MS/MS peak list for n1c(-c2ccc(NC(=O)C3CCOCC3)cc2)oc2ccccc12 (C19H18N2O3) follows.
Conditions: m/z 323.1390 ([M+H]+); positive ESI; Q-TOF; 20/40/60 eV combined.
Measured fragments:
strong (>30%): 211.087 [C13H11N2O+] 323.140 [C19H19N2O3+]
medium (5-30%): 118.054 212.071
weak (<5%): 166.066 [C12H8N+] 183.091 [C12H11N2+] 209.071 [C13H9N2O+] 210.079 [C13H10N2O+]
